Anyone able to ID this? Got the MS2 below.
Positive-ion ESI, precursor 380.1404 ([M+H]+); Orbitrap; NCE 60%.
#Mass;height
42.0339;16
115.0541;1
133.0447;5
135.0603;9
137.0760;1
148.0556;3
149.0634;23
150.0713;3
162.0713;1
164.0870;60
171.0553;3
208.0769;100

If [M+H]+ is correct, the neutral compound is 380.1404 - 1.0073 = 379.1331 Da.
Note: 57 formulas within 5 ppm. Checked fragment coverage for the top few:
C21H18FN3O3 -0.3 ppm, 100%
C12H20F2N7O3P -0.5 ppm, 100%
C11H16F3N9O3 +0.8 ppm, 99%
C16H19ClFN7O +2.0 ppm, 100%
C15H19FN7O2P +2.5 ppm, 100%
Equal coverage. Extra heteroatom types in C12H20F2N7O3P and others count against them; C21H18FN3O3 stands (-0.3 ppm, RDBE 14).
Explained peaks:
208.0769 C11H11FNO2+, loss of C10H8N2O
171.0553 C10H7N2O+, loss of C11H12FNO2
164.0870 C10H11FN+, loss of C11H8N2O3
149.0634 C9H8FN+, loss of C12H11N2O3
135.0603 C9H8F+, loss of C12H11N3O3
133.0447 C9H6F+, loss of C12H13N3O3
42.0339 C2H4N+, loss of C19H15FN2O3
Proposed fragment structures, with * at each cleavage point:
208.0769 *C1c2cc(F)ccc2CCN1C(=O)OC
171.0553 *C(=O)Nc1cccc2cccnc12
149.0634 *C1c2cc(F)ccc2CCN1*
The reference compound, COC(=O)N1CCc2ccc(F)cc2C1C(=O)Nc1cccc2cccnc12, has the formula C21H18FN3O3.
